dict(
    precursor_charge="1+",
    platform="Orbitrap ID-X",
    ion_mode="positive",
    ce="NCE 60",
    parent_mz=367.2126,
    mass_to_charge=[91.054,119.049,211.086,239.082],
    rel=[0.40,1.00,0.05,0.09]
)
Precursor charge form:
[M+H]+
Neutral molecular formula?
C21H26N4O2
Annotate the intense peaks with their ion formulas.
239.082 C14H11N2O2+, 119.049 C8H7O+, 91.054 C7H7+
Propose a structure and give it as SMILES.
CCNC(=O)c1ccc(NCc2cccc(C(=O)N3CCCCC3)c2)nc1
